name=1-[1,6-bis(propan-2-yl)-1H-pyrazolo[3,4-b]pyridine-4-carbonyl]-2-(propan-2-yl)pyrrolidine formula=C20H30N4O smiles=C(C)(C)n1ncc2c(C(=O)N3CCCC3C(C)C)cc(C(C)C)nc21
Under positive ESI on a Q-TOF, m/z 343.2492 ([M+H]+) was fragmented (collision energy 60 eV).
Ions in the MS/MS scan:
118.040/7 119.049/12 146.072/28
147.080/36 160.087/12 161.096/100
162.103/53 174.067/6 175.111/8
203.132/8 301.202/5
CCS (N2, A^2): 192.6
